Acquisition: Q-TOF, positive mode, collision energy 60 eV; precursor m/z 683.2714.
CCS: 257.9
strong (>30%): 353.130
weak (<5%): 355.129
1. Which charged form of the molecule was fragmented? [2M+Na]+
2. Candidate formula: C18H22N2O2S
3. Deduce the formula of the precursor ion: C36H44N4NaO4S2+
